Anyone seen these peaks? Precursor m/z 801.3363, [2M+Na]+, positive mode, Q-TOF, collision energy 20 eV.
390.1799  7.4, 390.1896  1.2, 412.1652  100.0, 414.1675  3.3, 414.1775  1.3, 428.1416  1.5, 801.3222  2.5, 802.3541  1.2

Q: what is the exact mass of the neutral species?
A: 389.1739
Q: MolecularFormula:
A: C23H23N3O3
